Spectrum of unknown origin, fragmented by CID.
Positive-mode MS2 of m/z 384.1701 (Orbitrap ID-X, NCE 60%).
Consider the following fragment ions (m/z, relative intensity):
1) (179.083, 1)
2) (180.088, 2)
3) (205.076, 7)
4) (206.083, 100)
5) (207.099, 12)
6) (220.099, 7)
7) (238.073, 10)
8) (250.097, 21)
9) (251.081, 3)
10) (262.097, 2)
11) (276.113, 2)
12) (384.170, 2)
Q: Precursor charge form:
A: [M+H]+
Q: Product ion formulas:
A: 250.097 C15H12N3O+; 206.083 C14H10N2+; 205.076 C14H9N2+
Q: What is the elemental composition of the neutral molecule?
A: C24H21N3O2
Q: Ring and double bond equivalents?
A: 16
Q: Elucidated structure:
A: O=C(NC(CO)Cc1ccccc1)c1cc(-c2ccncc2)nc2ccccc12
